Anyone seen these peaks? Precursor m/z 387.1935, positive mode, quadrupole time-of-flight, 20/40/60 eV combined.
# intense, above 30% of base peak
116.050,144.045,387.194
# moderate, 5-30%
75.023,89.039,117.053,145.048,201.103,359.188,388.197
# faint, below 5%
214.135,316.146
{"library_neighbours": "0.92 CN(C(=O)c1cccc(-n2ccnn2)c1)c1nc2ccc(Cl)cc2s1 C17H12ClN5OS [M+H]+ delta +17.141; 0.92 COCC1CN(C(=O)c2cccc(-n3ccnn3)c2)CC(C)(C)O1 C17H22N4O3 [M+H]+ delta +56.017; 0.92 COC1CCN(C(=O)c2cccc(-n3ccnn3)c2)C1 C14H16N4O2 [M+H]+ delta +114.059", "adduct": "[M+H]+", "neutral_mass": "386.1855", "formula": "C22H22N6O", "fragments": "316.146 C20H18N3O+, 201.103 C12H13N2O+, 144.045 C9H6NO+, 116.050 C8H6N+, 89.039 C7H5+, 75.023 C6H3+", "rdbe": "15", "smiles": "N#Cc1ccc(CN2CCCN(C(=O)c3cccc(-n4ccnn4)c3)CC2)cc1", "name": "4-({4-[3-(1H-1,2,3-triazol-1-yl)benzoyl]-1,4-diazepan-1-yl}methyl)benzonitrile"}
